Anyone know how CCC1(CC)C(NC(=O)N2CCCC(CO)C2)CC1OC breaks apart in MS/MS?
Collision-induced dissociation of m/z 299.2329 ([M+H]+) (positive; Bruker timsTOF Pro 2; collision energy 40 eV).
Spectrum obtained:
# big peaks [> 30 %]
116.107 [C6H14NO+], 98.097 [C6H12N+], 88.039, 81.070 [C6H9+]
# mid-size peaks [5–30 %]
142.087 [C7H12NO2+], 109.101 [C8H13+], 79.055 [C6H7+], 67.054 [C5H7+], 99.080 [C6H11O+], 70.065 [C4H8N+], 124.076 [C7H10NO+], 96.080 [C6H10N+]
# small peaks [≤ 5 %]
69.070 [C5H9+], 71.049 [C4H7O+], 82.029 [C4H4NO+], 77.039 [C6H5+], 97.064 [C6H9O+]
